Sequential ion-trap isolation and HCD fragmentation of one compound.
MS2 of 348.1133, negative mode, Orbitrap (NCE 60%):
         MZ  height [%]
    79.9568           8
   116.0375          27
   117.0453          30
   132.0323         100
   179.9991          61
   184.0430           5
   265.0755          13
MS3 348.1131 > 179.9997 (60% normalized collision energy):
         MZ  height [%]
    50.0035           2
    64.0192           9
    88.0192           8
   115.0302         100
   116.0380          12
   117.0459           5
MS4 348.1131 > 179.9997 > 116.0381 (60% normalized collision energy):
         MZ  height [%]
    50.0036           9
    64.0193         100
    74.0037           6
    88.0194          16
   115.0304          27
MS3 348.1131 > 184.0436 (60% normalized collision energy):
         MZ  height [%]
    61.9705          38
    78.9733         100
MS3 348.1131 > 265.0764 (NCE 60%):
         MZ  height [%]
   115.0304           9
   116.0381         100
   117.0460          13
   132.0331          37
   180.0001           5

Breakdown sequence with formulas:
C15H18N5O3S- -(C8H14N3O)-> C7H4N2O2S- -(O2S)-> C7H4N2-
C15H18N5O3S- -(C4H5NO)-> C11H13N4O2S-
adduct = [M-H]-
formula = C15H19N5O3S
smiles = C=CCNC(=O)N1CCN(S(=O)(=O)c2c[nH]c3ncccc23)CC1
